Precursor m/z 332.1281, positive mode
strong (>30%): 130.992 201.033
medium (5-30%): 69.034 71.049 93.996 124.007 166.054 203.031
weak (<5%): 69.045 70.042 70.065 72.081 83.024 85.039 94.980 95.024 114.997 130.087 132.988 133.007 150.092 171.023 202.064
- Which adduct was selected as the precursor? [M+H]+
- what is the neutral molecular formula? C13H21N3O5S
- Assign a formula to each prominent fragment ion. 201.033 C7H9N2O3S+, 130.992 C3H3N2O2S+, 124.007 C2H6NO3S+
- Neutral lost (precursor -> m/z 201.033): C6H13NO2
- Report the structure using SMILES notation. CCCN(CC(=O)OC)S(=O)(=O)c1cnn(C2CCOC2)c1
- Which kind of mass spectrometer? Bruker timsTOF Pro 2
- Which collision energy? 40 eV
- CCS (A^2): 175.5
